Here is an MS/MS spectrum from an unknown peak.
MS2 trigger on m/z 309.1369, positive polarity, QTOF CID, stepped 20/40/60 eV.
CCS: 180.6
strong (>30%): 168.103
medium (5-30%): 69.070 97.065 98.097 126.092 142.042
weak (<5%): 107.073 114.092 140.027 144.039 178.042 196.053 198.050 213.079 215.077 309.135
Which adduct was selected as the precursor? [M+H]+. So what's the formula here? C16H21ClN2O2. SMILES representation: Cc1ccc(NC(=O)CCNC(=O)C2CCCC2)cc1Cl. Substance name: N-(3-chloro-4-methylphenyl)-3-(cyclopentylformamido)propanamide.
